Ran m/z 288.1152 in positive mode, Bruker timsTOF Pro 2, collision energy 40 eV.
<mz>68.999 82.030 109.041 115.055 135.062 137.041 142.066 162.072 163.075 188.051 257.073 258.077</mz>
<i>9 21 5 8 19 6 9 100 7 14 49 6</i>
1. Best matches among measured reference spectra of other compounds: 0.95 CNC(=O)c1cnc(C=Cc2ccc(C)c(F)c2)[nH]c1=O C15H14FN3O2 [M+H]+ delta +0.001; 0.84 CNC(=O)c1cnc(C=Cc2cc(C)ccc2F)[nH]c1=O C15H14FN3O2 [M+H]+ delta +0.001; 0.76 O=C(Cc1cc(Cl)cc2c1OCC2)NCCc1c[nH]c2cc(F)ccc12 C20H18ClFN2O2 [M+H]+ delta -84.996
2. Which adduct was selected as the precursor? [M+H]+
3. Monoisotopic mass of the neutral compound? 287.1070
4. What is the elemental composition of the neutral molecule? C15H14FN3O2
5. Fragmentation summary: 257.073 C14H10FN2O2+, 135.062 C9H8F+
6. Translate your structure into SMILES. CNC(=O)c1cnc(C=Cc2ccc(F)c(C)c2)[nH]c1=O
